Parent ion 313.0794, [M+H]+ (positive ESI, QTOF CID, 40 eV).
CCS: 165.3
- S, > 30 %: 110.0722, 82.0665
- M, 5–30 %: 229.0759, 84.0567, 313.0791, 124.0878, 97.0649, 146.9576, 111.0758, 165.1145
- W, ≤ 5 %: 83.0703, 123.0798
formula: C12H16N4O2S2
smiles: Cn1cnnc1C1CCN(S(=O)(=O)c2cccs2)CC1
